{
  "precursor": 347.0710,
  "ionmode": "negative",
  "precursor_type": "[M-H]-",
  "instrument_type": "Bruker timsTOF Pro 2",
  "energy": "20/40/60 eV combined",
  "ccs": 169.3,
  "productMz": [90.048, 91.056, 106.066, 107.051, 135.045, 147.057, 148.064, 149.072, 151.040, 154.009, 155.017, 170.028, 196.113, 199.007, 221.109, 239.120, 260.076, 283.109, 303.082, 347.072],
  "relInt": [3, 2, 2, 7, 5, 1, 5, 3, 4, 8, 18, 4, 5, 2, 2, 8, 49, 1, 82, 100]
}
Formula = C16H16N2O5S
Groups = carboxylic acid, amide, aniline nitrogen, sulfonamide, benzene ring
Smiles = Cc1cc(S(=O)(=O)Nc2ccc(C(N)=O)cc2C)ccc1C(=O)O
